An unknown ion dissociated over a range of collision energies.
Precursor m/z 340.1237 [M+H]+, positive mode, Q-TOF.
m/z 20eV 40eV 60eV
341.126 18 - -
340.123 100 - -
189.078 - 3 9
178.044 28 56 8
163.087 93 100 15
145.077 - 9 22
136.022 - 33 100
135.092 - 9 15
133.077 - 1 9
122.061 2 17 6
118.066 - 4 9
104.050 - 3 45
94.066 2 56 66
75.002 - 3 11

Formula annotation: C17H17N5OS
Inferred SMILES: Cc1ncc(C(=O)Nc2nc(-c3ccccc3)ns2)c(C(C)C)n1
Which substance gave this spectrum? 2-methyl-N-(3-phenyl-1,2,4-thiadiazol-5-yl)-4-(propan-2-yl)pyrimidine-5-carboxamide
